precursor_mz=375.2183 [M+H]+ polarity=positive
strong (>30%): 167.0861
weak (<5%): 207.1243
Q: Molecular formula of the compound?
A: C23H26N4O
Q: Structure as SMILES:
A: Cc1cc(C(=O)N2CCN(C(c3ccccc3)c3ccccc3)CC2)nn1C
Q: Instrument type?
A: Bruker timsTOF Pro 2
Q: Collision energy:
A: 20 eV
Q: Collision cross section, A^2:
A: 199.3
